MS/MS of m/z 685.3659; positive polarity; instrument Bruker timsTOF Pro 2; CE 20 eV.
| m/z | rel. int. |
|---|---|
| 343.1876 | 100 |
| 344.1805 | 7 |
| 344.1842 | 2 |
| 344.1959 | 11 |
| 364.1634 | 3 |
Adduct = [2M+H]+
Neutral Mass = 342.1804
Formula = C17H22N6O2
Fragments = 343.1876 C17H23N6O2+
